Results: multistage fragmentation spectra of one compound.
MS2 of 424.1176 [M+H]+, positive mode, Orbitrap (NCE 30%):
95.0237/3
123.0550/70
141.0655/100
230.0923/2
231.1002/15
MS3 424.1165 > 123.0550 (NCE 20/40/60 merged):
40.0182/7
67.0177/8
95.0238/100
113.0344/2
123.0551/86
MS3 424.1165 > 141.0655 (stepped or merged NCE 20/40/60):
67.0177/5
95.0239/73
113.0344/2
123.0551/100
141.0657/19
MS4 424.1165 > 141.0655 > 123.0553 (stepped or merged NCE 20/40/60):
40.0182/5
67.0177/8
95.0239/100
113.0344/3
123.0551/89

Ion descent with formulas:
C21H19ClN5O3+ -(C15H12ClN3O2)-> C6H7N2O+
FORMULA: C21H18ClN5O3
NAME: N-(4-{[5-(4-CHLOROPHENYL)-1,3,4-OXADIAZOL-2-YL]METHOXY}PHENYL)-1-ETHYL-1H-PYRAZOLE-3-CARBOXAMIDE
SMILES: CCn1ccc(C(=O)Nc2ccc(OCc3nnc(-c4ccc(Cl)cc4)o3)cc2)n1
